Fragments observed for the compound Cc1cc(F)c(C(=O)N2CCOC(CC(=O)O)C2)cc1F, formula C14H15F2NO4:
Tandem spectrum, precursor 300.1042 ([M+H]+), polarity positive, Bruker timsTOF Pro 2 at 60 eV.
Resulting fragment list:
77.040[0.03];81.015[0.02];101.021[0.21];107.030[0.16];127.036[1.00] C7H5F2+;155.032[0.59] C8H5F2O+
CCS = 161.5
